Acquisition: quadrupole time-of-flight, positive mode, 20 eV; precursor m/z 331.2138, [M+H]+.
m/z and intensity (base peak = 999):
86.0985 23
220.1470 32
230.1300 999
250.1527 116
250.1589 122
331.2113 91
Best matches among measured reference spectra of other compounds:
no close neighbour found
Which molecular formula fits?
C18H26N4O2
Determine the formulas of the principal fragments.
230.1300 C13H16N3O+
Structure, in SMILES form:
COC1CCN(C2CCCC2N(C)C(=O)c2ccc(C#N)n2C)C1
Record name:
5-cyano-N-[(1R,2S)-2-(3-methoxypyrrolidin-1-yl)cyclopentyl]-N,1-dimethyl-1H-pyrrole-2-carboxamide
